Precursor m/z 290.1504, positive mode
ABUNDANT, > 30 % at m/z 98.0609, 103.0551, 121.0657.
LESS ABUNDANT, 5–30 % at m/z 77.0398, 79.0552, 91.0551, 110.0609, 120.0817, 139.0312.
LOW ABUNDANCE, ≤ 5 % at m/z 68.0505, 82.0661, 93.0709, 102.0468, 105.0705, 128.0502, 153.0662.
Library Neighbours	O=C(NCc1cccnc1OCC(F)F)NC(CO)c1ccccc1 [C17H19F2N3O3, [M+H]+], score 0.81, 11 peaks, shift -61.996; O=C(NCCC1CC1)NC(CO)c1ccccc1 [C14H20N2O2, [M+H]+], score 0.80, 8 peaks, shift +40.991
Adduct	[M+H]+
Neutral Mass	289.1426
Formula	C15H19N3O3
Groups	alcohol; urea; benzene ring
Smiles	Cc1noc(C)c1CNC(=O)NC(CO)c1ccccc1
Instrument	Bruker timsTOF Pro 2
Collision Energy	40 eV
Ccs	164.2
